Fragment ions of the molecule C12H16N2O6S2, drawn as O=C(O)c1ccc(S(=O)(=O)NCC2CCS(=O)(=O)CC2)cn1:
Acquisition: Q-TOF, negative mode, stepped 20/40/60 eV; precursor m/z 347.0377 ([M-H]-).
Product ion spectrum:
+++ (over 30%): 303.049. ++ (5 to 30%): 347.038; 239.086; 157.007; 141.997. + (up to 5%): 78.034.
CCS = 176.6
